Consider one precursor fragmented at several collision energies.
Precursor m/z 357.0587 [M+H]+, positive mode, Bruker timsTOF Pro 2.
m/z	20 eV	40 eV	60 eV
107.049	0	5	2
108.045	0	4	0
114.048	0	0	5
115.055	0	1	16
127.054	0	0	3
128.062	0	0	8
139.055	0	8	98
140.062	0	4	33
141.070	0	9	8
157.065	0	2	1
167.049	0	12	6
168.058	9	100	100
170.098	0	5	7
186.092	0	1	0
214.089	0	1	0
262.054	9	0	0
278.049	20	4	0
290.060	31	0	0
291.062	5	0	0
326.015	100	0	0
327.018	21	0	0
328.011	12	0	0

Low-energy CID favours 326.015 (C13H12NO5S2+), whereas high-energy CID favours 168.058 (C12H8O+).
Formula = C14H16N2O5S2
Smiles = CNS(=O)(=O)c1ccc(Oc2ccc(S(=O)(=O)NC)cc2)cc1
